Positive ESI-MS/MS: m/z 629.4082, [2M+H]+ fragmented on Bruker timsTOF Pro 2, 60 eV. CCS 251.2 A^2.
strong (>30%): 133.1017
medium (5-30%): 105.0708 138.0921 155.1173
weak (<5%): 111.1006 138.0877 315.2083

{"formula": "C19H26N2O2", "fragments": "155.1173 C8H15N2O+, 138.0921 C8H12NO+, 133.1017 C10H13+", "smiles": "Cc1ccccc1C(C)(C)C(=O)NC1CCC(=O)NC12CCC2"}
